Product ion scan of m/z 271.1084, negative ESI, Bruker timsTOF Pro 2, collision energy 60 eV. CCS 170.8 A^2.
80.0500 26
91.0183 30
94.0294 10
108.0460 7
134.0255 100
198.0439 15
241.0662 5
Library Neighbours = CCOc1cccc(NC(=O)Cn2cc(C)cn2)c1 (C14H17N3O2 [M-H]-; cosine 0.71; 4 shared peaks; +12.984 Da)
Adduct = [M-H]-
Formula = C15H16N2O3
Precursor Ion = C15H15N2O3-
Smiles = n1(C)ccc(C(=O)Nc2cccc(OCC)c2)cc1=O
Name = N-(3-ethoxyphenyl)-1-methyl-2-oxo-1,2-dihydropyridine-4-carboxamide
